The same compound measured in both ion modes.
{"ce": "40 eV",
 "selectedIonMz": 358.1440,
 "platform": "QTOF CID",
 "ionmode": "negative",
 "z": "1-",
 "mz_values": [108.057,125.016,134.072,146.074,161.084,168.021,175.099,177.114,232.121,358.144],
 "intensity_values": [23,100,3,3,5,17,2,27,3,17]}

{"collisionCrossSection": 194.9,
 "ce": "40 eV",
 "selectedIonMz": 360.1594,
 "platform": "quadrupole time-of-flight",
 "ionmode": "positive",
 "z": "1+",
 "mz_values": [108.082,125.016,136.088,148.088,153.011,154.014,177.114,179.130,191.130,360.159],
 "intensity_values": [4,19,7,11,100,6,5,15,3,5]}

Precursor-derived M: 359.1513 from 358.1440 as [M-H]-; 359.1521 from 360.1594 as [M+H]+.
State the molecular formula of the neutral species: C18H22ClN5O. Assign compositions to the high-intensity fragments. from the [M-H]- precursor, 177.114 C9H13N4-, 161.084 C8H9N4-, 134.072 C7H8N3-, 125.016 C7H6Cl-, 108.057 C5H6N3-. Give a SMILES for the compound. Cc1nnc(C2CN(C)CC23CN(C(=O)c2ccc(Cl)cc2C)C3)[nH]1.
